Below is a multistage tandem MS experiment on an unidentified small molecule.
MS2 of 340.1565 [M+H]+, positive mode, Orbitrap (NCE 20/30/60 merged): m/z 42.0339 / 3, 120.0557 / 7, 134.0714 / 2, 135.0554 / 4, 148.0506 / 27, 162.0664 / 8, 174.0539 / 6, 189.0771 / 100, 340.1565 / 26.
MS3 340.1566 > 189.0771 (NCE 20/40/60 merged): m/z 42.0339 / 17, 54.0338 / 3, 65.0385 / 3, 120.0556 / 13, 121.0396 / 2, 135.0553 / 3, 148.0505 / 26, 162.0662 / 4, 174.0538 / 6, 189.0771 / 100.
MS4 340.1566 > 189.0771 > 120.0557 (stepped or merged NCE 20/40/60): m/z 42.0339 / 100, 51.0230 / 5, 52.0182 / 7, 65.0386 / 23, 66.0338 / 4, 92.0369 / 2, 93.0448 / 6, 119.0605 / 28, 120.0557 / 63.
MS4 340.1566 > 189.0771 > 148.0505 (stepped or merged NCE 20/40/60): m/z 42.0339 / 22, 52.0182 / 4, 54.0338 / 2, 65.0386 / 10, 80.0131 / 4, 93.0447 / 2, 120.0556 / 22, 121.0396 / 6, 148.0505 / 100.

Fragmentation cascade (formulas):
C18H19FN5O+ -(C9H10FN)-> C9H9N4O+ -(C2H3N)-> C7H6N3O+
- Provide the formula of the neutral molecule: C18H18FN5O
- Structure, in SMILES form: Cn1cc(-c2nn(C)cc2C(=O)Nc2ccc(F)c(C3CC3)c2)cn1
